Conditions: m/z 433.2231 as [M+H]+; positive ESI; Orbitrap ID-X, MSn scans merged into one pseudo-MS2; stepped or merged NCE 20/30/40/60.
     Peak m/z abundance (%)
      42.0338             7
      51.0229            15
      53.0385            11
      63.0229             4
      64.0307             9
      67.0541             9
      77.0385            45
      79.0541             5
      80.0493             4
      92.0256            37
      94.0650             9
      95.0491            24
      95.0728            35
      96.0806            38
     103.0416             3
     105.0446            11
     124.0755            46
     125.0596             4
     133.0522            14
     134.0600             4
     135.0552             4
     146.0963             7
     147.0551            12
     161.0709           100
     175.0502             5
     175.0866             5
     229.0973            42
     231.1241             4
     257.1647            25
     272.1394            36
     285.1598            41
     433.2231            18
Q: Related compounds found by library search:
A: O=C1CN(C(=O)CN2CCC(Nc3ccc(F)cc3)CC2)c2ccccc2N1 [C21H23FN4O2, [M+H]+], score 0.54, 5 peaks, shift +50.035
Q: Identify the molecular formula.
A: C25H28N4O3
Q: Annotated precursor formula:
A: C25H29N4O3+
Q: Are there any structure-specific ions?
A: 77.0385 = phenyl
Q: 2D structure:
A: COc1ccc(-c2noc(C3CCN(CC(=O)Nc4ccc5c(c4)CCC5)CC3)n2)cc1
